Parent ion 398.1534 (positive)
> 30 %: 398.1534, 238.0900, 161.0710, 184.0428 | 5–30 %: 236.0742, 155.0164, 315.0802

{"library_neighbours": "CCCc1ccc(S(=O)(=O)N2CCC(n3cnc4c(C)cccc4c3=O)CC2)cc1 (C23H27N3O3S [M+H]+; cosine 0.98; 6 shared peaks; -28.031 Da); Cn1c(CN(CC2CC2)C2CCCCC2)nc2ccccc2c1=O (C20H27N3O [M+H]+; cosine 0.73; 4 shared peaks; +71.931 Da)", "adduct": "[M+H]+", "formula": "C21H23N3O3S", "precursor_ion": "C21H24N3O3S+", "fragments": "238.0900 C12H16NO2S+; 184.0428 C8H10NO2S+; 161.0710 C9H9N2O+", "name": "6-METHYL-3-[1-(4-METHYLBENZENESULFONYL)PIPERIDIN-4-YL]-3,4-DIHYDROQUINAZOLIN-4-ONE", "smiles": "n1cn(C2CCN(S(=O)(=O)c3ccc(C)cc3)CC2)c(=O)c2cc(C)ccc12", "instrument": "Orbitrap ID-X", "collision_energy": "NCE 20"}
